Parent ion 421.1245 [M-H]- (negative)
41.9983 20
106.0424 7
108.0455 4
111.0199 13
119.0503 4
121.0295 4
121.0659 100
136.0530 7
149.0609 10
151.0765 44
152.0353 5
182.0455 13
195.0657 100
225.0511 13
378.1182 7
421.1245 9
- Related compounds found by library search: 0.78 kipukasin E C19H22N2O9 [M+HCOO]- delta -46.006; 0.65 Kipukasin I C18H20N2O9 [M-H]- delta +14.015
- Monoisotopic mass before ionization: 422.1325
- Which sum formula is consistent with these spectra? C19H22N2O9
- Formula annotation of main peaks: 195.0657 C10H11O4-; 151.0765 C9H11O2-; 121.0659 C8H9O-
- Molecular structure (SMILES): O=c1[nH]c(=O)ccn1C1OC(CO)C(OC(=O)c2c(C)cc(OC)cc2OC)C1O
- Library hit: kipukasin D
- Has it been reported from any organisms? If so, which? Aspergillus versicolor
- Instrument: Orbitrap ID-X, MSn scans merged into one pseudo-MS2
- Energy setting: NCE 15/20/40/60 merged
